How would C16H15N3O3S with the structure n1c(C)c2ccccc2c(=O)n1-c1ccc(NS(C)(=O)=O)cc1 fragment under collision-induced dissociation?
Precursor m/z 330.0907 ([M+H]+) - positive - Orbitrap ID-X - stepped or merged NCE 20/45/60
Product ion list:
large (over 30%): 146.0596, 250.0974 [C15H12N3O+], 330.0903 [C16H16N3O3S+]
medium (5 to 30%): 143.0600 [C9H7N2+], 251.1052 [C15H13N3O+]
small (up to 5%): 92.0490 [C6H6N+], 106.0521, 116.0490, 130.0283, 177.0695, 193.0882, 236.0819 [C14H10N3O+]
